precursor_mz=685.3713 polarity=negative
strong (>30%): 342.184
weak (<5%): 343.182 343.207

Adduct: [2M-H]-
Neutral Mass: 343.1896
Formula: C19H25N3O3
Fragments: 342.184 C19H24N3O3-
Instrument: Bruker timsTOF Pro 2
Collision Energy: 20 eV
Ccs: 276.8
